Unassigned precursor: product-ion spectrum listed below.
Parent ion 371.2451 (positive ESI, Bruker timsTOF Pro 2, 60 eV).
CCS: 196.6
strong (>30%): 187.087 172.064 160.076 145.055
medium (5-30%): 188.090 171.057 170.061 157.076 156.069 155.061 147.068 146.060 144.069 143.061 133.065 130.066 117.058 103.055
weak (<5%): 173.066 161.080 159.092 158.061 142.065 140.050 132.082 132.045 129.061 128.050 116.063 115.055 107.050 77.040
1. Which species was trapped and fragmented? [M+H]+
2. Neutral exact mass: 370.2369
3. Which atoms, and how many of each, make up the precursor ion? C21H31N4O2+
4. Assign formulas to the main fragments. 187.087 C11H11N2O+, 172.064 C10H8N2O+, 170.061 C11H8NO+, 144.069 C9H8N2+, 117.058 C8H7N+
5. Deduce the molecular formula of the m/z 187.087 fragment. C11H11N2O+
6. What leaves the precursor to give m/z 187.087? C10H20N2O
7. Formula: C21H30N4O2
8. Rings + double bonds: 9
9. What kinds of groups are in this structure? amide; methoxy; tertiary amine; benzene ring; pyrrolidine; pyrazole
10. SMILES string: c1(OC)cccc(-c2nn(C(C)(C)C)cc2CN2CCC(CC(N)=O)C2)c1
